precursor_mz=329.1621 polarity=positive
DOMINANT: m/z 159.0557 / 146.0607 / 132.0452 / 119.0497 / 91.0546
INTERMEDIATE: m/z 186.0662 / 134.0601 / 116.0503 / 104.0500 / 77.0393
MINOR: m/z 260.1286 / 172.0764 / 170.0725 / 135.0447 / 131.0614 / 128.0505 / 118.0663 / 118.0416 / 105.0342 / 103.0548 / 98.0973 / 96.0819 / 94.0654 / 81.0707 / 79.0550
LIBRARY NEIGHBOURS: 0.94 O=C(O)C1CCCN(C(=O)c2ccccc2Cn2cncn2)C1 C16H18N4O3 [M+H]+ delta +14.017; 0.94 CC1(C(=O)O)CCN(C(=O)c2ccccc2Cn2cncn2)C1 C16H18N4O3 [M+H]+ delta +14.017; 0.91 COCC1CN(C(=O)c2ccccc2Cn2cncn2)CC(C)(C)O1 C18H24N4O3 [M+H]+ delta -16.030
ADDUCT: [M+H]+
CANDIDATE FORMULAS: C16H25ClN2O3 (-1.7 ppm), C9H25ClN8OS (-3.8 ppm), C17H20N4O3 (+3.9 ppm); 43 CHNOPSFCl formulas within 10 ppm
FORMULA: C17H20N4O3
FRAGMENTS: 146.0607 C9H8NO+, 119.0497 C8H7O+, 91.0546 C7H7+
SMILES: CC1(C(=O)O)CCCN(C(=O)c2ccccc2Cn2cncn2)C1
NAME: 3-methyl-1-{2-[(1H-1,2,4-triazol-1-yl)methyl]benzoyl}piperidine-3-carboxylic acid
INSTRUMENT: Bruker timsTOF Pro 2
COLLISION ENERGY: 60 eV
CCS: 173.4
